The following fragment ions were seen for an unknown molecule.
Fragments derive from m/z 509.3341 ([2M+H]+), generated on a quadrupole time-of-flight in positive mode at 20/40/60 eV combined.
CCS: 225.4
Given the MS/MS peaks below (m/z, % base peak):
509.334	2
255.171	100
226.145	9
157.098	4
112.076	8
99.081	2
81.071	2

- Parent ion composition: C26H45N4O6+
- Identify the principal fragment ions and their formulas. 255.171 C13H23N2O3+; 226.145 C12H20NO3+; 112.076 C6H10NO+
- Can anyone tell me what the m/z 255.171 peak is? C13H23N2O3+
- Based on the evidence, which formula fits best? C13H22N2O3
- Enter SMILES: C1(C)(C(=O)NC2CCCOCC2)CCC(=O)NC1
